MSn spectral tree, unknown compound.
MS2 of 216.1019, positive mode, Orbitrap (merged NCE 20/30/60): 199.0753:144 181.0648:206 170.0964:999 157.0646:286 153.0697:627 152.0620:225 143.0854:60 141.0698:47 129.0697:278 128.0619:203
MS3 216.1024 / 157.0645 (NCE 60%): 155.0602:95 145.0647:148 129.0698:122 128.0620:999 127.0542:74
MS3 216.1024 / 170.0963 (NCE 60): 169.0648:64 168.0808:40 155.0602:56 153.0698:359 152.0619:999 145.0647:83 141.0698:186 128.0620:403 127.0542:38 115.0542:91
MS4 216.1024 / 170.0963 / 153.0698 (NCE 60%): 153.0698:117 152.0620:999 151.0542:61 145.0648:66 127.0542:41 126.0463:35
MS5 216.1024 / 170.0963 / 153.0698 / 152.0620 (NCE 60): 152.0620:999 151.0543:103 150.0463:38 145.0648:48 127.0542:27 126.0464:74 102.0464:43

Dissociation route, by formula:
C13H14NO2+, minus C2H5NO gives C11H9O+
C13H14NO2+, minus CH2O2 gives C12H12N+, minus H3N gives C12H9+, minus H gives C12H8+
Adduct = [M+H]+
Formula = C13H13NO2
Smiles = NC(Cc1ccc2ccccc2c1)C(=O)O
Name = 3-(2-Naphthyl)-L-alanine
